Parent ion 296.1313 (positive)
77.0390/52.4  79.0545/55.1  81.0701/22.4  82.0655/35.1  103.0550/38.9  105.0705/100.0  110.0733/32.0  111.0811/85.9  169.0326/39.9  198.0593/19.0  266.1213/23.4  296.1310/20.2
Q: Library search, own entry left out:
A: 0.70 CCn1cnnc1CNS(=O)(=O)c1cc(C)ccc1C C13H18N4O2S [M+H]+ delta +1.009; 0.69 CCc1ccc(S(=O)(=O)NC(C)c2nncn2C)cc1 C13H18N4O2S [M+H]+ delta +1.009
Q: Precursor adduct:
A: [M+H]+
Q: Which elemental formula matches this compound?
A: C15H21NO3S
Q: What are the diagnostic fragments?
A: 77.0390 = phenyl
Q: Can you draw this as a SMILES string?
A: C1C(NS(=O)(=O)c2cccc(CC)c2)C12CCOCC2
Q: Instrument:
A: Bruker timsTOF Pro 2
Q: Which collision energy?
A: stepped 20/40/60 eV
Q: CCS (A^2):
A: 166.9
